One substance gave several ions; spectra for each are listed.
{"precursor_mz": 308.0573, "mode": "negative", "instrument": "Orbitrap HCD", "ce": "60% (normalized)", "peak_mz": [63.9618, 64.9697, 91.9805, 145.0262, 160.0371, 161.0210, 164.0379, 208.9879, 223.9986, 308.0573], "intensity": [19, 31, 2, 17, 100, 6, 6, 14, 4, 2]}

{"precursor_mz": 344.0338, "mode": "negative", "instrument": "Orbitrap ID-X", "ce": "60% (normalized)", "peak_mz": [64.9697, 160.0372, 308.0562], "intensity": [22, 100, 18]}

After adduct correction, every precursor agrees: 309.0646 from 308.0573 as [M-H]-, 309.0644 from 344.0338 as [M+Cl]-.
{"formula": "C12H14F3NO3S", "fragments": "from the [M+Cl]- precursor, 308.0562 C12H13F3NO3S-, 64.9697 HO2S-", "smiles": "O=S(=O)(NCC1CCCO1)c1cccc(C(F)(F)F)c1", "name": "N-(oxolan-2-ylmethyl)-3-(trifluoromethyl)benzenesulfonamide"}
